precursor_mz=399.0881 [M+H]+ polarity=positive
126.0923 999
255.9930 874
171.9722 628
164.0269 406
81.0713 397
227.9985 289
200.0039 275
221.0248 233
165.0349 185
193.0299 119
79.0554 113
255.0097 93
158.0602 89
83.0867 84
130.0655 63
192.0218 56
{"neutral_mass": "398.0800", "formula": "C18H20Cl2N2O4", "fragments": "255.9930 C11H8Cl2NO2+; 171.9722 C7H4Cl2N+; 126.0923 C7H12NO+", "smiles": "O=C(O)C1CCC(NC(=O)C2CCN(c3cc(Cl)ccc3Cl)C2=O)CC1", "instrument": "Bruker timsTOF Pro 2", "collision_energy": "60 eV", "ccs": "193.9"}
